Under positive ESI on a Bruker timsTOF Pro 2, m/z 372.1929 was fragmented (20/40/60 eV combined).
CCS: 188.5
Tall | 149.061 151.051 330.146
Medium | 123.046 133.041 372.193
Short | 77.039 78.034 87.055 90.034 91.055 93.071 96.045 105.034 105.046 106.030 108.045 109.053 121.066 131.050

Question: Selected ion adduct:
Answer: [M+H]+
Question: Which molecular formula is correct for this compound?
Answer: C20H25N3O4
Question: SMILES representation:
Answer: CC(C)Oc1ccc(CNC(=O)N(C)Cc2ccc3c(c2)OCCO3)cn1
